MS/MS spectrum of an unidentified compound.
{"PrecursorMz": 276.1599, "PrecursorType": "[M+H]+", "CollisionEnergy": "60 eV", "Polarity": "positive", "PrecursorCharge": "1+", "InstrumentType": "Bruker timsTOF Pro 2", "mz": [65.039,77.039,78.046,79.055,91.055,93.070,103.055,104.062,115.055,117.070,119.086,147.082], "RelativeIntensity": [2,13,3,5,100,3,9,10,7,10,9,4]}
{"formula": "C16H21NO3", "smiles": "CC(C)c1cccc(C(=O)NC(CC2CC2)C(=O)O)c1"}
